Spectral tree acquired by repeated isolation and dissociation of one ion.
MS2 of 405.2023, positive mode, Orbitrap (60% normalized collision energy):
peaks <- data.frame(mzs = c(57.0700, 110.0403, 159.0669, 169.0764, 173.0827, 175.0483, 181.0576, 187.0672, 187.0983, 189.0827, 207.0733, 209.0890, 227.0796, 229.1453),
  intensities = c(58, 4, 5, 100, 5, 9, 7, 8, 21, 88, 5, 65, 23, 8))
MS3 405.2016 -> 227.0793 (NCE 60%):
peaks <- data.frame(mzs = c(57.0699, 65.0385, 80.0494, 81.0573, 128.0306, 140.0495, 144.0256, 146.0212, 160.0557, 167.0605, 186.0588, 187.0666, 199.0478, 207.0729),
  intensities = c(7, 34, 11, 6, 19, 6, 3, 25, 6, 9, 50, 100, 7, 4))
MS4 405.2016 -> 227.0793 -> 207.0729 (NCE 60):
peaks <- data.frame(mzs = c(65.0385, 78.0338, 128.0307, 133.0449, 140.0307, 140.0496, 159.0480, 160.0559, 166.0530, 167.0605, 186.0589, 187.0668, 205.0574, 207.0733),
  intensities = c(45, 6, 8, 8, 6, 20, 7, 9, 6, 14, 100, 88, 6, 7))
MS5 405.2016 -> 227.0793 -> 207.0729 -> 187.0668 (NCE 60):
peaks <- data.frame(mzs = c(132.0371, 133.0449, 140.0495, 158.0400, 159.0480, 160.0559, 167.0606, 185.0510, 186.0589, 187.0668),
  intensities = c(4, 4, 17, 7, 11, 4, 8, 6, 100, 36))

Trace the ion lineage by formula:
C20H24F3N6+ -(C9H14N4)-> C11H10F3N2+ -(FH)-> C11H9F2N2+ -(FH)-> C11H8FN2+
Question: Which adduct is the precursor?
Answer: [M+H]+
Question: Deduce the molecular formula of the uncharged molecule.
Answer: C20H23F3N6
Question: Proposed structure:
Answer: CC(C)(C)c1ccc2nnc(C3CCN(c4ncccc4C(F)(F)F)CC3)n2n1
